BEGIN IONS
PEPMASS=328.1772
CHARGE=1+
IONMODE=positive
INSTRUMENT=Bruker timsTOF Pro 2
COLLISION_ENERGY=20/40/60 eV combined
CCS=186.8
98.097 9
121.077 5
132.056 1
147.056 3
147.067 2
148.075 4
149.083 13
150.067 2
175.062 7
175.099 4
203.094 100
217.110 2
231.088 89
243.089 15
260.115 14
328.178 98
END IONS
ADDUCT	[M+H]+
FORMULA	C17H21N5O2
SMILES	Cc1n[nH]c2ncc(NC(=O)C3CC(=O)N(C4CCCC4)C3)cc12
NAME	1-cyclopentyl-N-{3-methyl-1H-pyrazolo[3,4-b]pyridin-5-yl}-5-oxopyrrolidine-3-carboxamide
